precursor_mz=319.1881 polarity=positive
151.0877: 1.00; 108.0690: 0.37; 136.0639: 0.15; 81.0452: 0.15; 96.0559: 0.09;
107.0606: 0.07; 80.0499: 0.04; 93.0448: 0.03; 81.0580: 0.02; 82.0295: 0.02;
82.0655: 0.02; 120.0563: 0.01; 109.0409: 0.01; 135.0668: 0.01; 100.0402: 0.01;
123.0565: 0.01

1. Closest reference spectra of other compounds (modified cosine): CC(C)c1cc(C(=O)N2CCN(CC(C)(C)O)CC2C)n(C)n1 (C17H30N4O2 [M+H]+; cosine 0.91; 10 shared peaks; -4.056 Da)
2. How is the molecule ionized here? [M+H]+
3. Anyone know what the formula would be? C15H22N6O2
4. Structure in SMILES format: COC1CC(c2ncn[nH]2)N(C(=O)c2cc(C(C)C)nn2C)C1
5. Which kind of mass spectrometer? Bruker timsTOF Pro 2
6. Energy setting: 60 eV
7. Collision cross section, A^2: 176.0
